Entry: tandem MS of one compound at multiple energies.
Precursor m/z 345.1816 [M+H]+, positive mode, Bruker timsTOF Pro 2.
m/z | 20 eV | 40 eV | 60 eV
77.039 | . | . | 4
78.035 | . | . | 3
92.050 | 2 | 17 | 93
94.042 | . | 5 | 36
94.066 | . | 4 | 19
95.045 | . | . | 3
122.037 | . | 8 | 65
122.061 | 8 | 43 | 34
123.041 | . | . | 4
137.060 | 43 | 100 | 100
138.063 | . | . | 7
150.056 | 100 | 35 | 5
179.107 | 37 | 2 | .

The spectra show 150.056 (C8H8NO2+) as the strongest signal at low energy, with 137.060 (C8H9O2+) taking its place at high energy.
{"fragments": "179.107 C11H15O2+, 150.056 C8H8NO2+, 137.060 C8H9O2+, 122.061 C7H8NO+, 122.037 C7H6O2+, 94.066 C6H8N+, 94.042 C6H6O+, 92.050 C6H6N+", "formula": "C19H24N2O4", "smiles": "CCCOc1ccc(CNC(=O)Cn2cccc(C)c2=O)cc1OC", "name": "N-[(3-methoxy-4-propoxyphenyl)methyl]-2-(3-methyl-2-oxo-1,2-dihydropyridin-1-yl)acetamide"}
